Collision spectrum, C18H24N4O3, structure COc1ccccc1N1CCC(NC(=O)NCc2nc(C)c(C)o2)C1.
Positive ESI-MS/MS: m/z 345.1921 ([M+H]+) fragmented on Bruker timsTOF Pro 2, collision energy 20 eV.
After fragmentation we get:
193.134 <100>;
345.193 <74>;
219.113 <59>;
110.061 <22>;
127.087 <21>;
153.066 <11>;
176.108 <11>
CCS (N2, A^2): 185.8
